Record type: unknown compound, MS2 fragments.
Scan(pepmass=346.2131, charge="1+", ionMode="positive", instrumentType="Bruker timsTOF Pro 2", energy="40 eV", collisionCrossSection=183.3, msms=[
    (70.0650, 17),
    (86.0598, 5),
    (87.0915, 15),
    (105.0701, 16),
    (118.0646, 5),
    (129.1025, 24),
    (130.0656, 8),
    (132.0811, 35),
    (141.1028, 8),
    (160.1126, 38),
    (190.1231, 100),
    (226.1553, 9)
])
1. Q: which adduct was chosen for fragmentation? [M+H]+
2. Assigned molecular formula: C19H27N3O3
3. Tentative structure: c1cccc(C2CN(CC(=O)N3CCN(C(C)=O)CC3)C(C)CO2)c1
